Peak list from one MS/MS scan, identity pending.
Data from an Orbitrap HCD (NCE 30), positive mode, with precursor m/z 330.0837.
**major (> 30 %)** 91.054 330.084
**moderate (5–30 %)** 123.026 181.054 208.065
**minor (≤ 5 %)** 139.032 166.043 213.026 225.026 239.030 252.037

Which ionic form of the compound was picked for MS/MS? [M+H]+. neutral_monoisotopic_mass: 329.0769. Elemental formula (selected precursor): C15H16N5S2+. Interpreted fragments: 208.065 C8H10N5S+, 139.032 C6H7N2S+, 123.026 C7H7S+, 91.054 C7H7+. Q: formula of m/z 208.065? C8H10N5S+. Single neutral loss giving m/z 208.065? C7H6S. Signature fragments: 91.054 = benzyl/tropylium. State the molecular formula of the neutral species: C15H15N5S2. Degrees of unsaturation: 11. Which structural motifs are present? thioether; benzene ring; pyrimidine. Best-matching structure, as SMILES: CSc1nc(C)cc(-n2cnc(SCc3ccccc3)n2)n1.
